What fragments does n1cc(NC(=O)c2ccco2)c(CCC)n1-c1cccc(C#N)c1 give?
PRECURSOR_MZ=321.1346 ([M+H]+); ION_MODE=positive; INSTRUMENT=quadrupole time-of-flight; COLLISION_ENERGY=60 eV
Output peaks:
strong (>30%): 95.0132 [C5H3O2+]
medium (5-30%): 102.0344 [C7H4N+] 129.0452
weak (<5%): 130.0424 [C7H4N3+] 155.0608 168.0664 194.0714 [C12H8N3+]
CCS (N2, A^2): 256.8
